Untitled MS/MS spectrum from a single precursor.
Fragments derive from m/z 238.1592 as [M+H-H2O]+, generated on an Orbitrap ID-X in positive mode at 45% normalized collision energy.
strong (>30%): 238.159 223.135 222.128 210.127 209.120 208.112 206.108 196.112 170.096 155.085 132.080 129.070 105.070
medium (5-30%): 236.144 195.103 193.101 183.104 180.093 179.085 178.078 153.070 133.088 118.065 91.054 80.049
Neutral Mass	255.1623
Precursor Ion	C17H20N+
Fragments	223.135 C16H17N+; 210.127 C15H16N+; 209.120 C15H15N+; 208.112 C15H14N+; 170.096 C12H12N+; 155.085 C12H11+; 129.070 C10H9+; 105.070 C8H9+
Neutral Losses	CH3 (a methyl radical) to 223.135; C2H4 (ethylene) to 210.127
Formula	C17H21NO
Rdbe	8
Groups	alcohol, secondary amine, benzene ring, pyrrolidine, alkyne
Smiles	Cc1cccc(C#CC2(O)CCCC3NCCC32)c1
Name	UNII-3I7Q54OZV9
